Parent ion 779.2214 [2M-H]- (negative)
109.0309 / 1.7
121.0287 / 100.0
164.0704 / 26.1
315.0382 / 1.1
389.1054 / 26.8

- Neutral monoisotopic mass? 390.1146
- MolecularFormula: C20H20ClFN2O3
- What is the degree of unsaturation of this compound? 11
- SMILES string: O=C(NCC1(c2ccc(F)cc2Cl)CC1)N1CCOc2cc(O)ccc2C1
- Instrument: Bruker timsTOF Pro 2
- Which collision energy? 60 eV
- CCS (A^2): 258.7
